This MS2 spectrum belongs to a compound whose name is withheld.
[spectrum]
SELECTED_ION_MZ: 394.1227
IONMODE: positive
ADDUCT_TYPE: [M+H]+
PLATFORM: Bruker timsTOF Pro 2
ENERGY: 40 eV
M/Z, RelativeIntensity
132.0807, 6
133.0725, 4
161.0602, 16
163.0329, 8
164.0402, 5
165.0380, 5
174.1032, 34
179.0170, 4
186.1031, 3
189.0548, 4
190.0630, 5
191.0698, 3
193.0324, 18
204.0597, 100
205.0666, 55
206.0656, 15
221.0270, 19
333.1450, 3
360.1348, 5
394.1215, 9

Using [M+H]+, the arithmetic 394.1227 - 1.0073 gives 393.1154 Da for M.
Mass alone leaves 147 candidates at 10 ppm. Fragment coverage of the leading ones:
C14H25ClN5O2PS -0.2 ppm, 100%
C18H20FN3O4S -1.1 ppm, 100%
C12H21FN7O3PS +1.5 ppm, 100%
C21H19N3O3S +1.8 ppm, 100%
C19H24NO4PS -2.4 ppm, 100%
NOTE: C21H19N3O3S and C18H20FN3O4S tie on coverage -> reporting C21H19N3O3S (+1.8 ppm, RDBE 14)
Identify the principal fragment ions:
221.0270 C11H9O3S+, loss of C10H11N3
204.0597 C10H10N3S+, loss of C11H10O3
193.0324 C10H9O2S+, loss of C11H11N3O
174.1032 C10H12N3+, loss of C11H8O3S
161.0602 C10H9O2+, loss of C11H11N3OS
Substructure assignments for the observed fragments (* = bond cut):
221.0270 *SCc1cc(=O)oc2cc(OC)ccc12
204.0597 *Sc1nnc(C)n1-c1ccc(C)cc1
193.0324 *SCc1cc(=O)oc2cc(*)ccc12
174.1032 *c1nnc(C)n1-c1ccc(C)cc1
What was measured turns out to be c1(OC)ccc2c(CSc3nnc(C)n3-c3ccc(C)cc3)cc(=O)oc2c1, i.e. C21H19N3O3S.
